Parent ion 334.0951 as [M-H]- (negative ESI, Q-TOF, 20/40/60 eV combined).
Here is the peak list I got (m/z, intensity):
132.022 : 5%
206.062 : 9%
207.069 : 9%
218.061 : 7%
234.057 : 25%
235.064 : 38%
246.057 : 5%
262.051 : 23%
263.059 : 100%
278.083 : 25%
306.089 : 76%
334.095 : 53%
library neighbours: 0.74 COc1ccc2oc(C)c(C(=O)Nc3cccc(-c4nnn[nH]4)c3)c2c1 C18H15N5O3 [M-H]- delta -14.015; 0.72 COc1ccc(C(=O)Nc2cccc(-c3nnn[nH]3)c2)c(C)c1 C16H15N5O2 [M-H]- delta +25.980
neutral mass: 335.1018
formula: C17H13N5O3
precursor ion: C17H12N5O3-
fragments: 234.057 C15H8NO2-, 218.061 C15H8NO-, 206.062 C14H8NO-
smiles: COc1ccc2occ(C(=O)Nc3cccc(-c4nnn[nH]4)c3)c2c1
